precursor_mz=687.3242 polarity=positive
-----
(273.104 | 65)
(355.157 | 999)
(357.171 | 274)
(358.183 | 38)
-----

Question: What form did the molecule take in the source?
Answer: [2M+Na]+
Question: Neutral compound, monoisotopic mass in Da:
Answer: 332.1671
Question: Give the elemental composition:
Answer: C17H24N4OS
Question: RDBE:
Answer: 8
Question: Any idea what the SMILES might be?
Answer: Cc1cnn(CCC(=O)N2CCCC(c3nc(C)c(C)s3)C2)c1
Question: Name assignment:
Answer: 1-[3-(4,5-dimethyl-1,3-thiazol-2-yl)piperidin-1-yl]-3-(4-methyl-1H-pyrazol-1-yl)propan-1-one
Question: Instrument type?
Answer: Bruker timsTOF Pro 2
Question: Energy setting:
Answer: 40 eV
Question: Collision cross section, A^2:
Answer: 257.8
